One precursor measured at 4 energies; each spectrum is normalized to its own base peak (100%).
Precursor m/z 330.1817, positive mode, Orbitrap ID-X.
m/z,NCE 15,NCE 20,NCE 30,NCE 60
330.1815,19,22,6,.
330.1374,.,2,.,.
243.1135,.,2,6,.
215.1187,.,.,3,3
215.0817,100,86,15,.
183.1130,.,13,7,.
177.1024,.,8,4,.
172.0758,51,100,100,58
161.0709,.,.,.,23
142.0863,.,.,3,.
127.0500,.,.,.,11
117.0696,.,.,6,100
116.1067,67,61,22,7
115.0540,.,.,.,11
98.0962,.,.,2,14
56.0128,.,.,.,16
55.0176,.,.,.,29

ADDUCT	[M+H]+
FORMULA	C18H23N3O3
SMILES	CC1CN(C(=O)NC(C)c2ncc(-c3ccccc3)o2)CC(C)O1
